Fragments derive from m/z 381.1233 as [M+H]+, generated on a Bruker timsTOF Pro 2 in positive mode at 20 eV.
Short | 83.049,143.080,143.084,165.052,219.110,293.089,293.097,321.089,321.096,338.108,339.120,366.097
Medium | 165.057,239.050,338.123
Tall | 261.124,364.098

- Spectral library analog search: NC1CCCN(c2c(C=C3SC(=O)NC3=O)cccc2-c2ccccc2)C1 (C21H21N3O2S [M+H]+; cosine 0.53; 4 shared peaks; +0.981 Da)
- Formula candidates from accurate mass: C16H20N4O5S (+1.5 ppm), C15H23F2N2O3PS (+6.6 ppm), C8H23Cl2FN10S (-7.6 ppm); 147 CHNOPSFCl formulas within 10 ppm
- Formula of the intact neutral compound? C16H20N4O5S
- Main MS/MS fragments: 366.097 C15H18N4O5S+, 364.098 C16H18N3O5S+, 293.097 C14H17N2O3S+, 239.050 C10H11N2O3S+, 143.080 C6H11N2O2+
- Precursor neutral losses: CH3 (a methyl radical) to 366.097; H3N (ammonia) to 364.098
- Double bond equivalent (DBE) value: 9
- Which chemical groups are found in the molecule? amide; imide; methoxy; urea; thioether; benzene ring
- What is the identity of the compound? (2-{[5-(3,5-dimethoxyphenyl)-1,3,4-oxadiazol-2-yl]sulfanyl}-3-methylbutanoyl)urea
- Which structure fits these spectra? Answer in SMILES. COc1cc(OC)cc(-c2nnc(SC(C(=O)NC(N)=O)C(C)C)o2)c1
